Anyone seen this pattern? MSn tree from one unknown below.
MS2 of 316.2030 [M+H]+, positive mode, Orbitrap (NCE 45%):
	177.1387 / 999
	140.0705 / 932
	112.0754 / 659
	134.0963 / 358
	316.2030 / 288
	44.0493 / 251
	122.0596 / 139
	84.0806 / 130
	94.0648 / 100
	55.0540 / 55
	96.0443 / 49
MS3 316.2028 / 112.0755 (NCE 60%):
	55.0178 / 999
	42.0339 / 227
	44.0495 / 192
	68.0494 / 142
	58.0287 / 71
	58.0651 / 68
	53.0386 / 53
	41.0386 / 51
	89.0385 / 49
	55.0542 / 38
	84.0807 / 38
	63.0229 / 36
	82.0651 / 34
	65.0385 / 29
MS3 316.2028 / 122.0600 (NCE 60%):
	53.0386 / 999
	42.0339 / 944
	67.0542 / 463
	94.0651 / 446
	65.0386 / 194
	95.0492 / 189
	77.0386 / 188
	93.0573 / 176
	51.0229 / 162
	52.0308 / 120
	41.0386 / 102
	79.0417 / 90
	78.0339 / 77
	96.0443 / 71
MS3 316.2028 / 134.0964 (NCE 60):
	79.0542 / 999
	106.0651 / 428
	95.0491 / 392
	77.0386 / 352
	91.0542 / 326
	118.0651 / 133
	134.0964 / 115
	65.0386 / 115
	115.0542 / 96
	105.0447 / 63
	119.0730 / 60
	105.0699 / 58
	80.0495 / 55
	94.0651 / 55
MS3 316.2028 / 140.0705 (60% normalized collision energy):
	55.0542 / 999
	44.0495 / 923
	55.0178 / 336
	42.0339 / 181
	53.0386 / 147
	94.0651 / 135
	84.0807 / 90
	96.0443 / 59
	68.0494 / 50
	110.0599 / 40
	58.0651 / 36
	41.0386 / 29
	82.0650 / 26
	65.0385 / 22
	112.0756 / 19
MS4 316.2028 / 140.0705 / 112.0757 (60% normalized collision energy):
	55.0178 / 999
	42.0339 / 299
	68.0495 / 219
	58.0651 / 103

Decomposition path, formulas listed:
C18H26N3O2+, minus C12H16N2O gives C6H10NO+
C18H26N3O2+, minus C11H18N2O gives C7H8NO+
C18H26N3O2+, minus C9H14N2O2 gives C9H12N+
C18H26N3O2+, minus C11H16N2 gives C7H10NO2+, minus CO gives C6H10NO+
Question: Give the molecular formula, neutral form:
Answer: C18H25N3O2
Question: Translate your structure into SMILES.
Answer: c1cncc(CC2CCN(C(=O)C3CCN(C)C(=O)C3)CC2)c1
